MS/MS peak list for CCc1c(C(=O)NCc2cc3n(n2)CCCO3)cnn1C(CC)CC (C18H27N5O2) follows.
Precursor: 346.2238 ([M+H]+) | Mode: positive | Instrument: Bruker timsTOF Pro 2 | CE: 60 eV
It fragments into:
+++ (30-100%): 123.056 [C6H7N2O+] | ++ (5-30%): 137.071 [C7H9N2O+], 108.032, 95.061 [C5H7N2+] | + (0-5%): 68.050
